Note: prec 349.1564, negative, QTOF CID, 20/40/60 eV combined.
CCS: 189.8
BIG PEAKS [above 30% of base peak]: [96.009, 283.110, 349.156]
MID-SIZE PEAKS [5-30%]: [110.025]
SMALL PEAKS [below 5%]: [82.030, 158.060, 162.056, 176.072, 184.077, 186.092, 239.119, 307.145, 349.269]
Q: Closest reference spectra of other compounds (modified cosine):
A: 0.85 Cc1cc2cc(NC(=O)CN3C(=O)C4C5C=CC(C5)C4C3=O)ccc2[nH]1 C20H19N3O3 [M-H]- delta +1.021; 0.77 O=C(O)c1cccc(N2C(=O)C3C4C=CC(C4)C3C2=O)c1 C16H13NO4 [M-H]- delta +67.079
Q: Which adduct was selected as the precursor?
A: [M-H]-
Q: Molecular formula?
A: C21H22N2O3
Q: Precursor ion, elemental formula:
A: C21H21N2O3-
Q: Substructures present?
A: amide; imide; benzene ring
Q: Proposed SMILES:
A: O=C(CN1C(=O)C2C3C=CC(C3)C2C1=O)Nc1cccc2c1CCCC2
